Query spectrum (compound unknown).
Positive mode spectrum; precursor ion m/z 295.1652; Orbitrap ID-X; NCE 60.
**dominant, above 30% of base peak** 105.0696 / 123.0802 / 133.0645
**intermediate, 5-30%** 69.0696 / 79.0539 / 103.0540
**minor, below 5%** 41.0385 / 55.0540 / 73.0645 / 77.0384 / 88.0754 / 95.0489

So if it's [M+H]+, the molecule itself is 295.1652 - 1.0073 = 294.1579 Da.
Within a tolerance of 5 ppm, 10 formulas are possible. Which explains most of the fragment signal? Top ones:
C15H22N2O4 -0.1 ppm, 100%
C8H22N8O2S -2.4 ppm, 34%
C16H23FN2S +4.5 ppm, 41%
C16H18N6 -4.7 ppm, 41%
C15H22N2O4 accounts for m/z 133.0645 as C9H9O+, something the runner-up C16H18N6 cannot do.
Scoring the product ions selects C15H22N2O4 (mass error -0.1 ppm, RDBE 6).
Annotated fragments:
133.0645 C9H9O+, loss of C6H14N2O3
105.0696 C8H9+, loss of C7H14N2O4
103.0540 C8H7+, loss of C7H16N2O4
79.0539 C6H7+, loss of C9H16N2O4
69.0696 C5H9+, loss of C10H14N2O4
Annotation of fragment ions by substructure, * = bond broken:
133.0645 *C(=O)c1cc(C)cc(C)c1
105.0696 *c1cc(C)cc(C)c1
103.0540 *c1cc(C)cc(C)c1
69.0696 *CCCCC*
The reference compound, Cc1cc(C)cc(C(=O)NOCCCCCC(=O)NO)c1, has the formula C15H22N2O4.
Based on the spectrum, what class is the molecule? Benzene and substituted derivatives / Benzoic acids and derivatives
